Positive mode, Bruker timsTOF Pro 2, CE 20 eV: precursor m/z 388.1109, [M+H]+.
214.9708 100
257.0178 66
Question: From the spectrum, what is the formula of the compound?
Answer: C17H26BrNO4
Question: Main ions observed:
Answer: 257.0178 C11H14BrO2+; 214.9708 C8H8BrO2+
Question: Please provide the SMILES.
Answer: CCCOc1c(Br)cc(CNCC2(O)CCOCC2)cc1OC
